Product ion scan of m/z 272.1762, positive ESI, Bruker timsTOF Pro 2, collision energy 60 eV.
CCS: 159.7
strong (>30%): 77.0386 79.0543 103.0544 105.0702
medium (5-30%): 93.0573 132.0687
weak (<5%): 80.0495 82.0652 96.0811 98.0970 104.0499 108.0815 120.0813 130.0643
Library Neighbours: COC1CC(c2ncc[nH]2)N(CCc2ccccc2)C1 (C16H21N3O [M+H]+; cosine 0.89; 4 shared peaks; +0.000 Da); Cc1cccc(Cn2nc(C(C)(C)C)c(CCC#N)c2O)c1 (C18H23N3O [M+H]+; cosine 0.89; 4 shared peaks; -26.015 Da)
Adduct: [M+H]+
Candidate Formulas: C16H21N3O (+1.7 ppm), C13H22FN3O2 (-2.5 ppm), C14H26NO2P (-4.4 ppm), C15H26ClNO (-5.0 ppm); 8 CHNOPSFCl formulas within 10 ppm
Formula: C16H21N3O
Precursor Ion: C16H22N3O+
Smiles: Cc1ccccc1Cc1noc(C2CCNC(C)C2)n1
